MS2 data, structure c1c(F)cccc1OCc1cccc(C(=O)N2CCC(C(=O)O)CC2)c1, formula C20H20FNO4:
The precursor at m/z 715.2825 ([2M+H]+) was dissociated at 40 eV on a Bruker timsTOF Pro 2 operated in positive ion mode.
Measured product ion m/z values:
abundant (above 30% of base peak): 358.145 [C20H21FNO4+] | low abundance (below 5%): 246.113
Collision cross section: 255.2
